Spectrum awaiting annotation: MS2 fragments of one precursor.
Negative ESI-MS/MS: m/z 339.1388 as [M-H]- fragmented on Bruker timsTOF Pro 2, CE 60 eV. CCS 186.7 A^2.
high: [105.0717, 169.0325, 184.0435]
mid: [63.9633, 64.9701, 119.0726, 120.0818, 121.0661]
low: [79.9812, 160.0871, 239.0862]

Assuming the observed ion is [M-H]-, M is 339.1388 + 1.0073 = 340.1461 Da.
Mass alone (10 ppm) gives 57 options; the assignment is C16H24N2O4S, error +1.2 ppm, RDBE 6.
Peak-by-peak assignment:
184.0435 C8H10NO2S-, loss of C8H13NO2
169.0325 C8H9O2S-, loss of C8H14N2O2
121.0661 C8H9O-, loss of C8H14N2O3S
120.0818 C8H10N-, loss of C8H13NO4S
105.0717 C8H9-, loss of C8H14N2O4S
Cleaved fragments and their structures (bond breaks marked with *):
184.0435 *N(*)S(=O)(=O)c1ccc(CC)cc1
169.0325 *S(=O)(=O)c1ccc(CC)cc1
105.0717 *c1ccc(CC)cc1
Candidate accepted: CCc1ccc(S(=O)(=O)N2CC(C(=O)O)CC(N(C)C)C2)cc1, C16H24N2O4S.
